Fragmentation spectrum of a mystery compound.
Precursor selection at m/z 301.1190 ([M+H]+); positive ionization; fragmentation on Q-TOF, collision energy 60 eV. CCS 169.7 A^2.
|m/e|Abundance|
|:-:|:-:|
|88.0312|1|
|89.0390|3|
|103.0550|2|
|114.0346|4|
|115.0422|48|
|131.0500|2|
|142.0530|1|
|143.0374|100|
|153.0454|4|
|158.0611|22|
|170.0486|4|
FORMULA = C16H16N2O4
SMILES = COc1nc(C(=O)NCC2(C(=O)O)CC2)cc2ccccc12
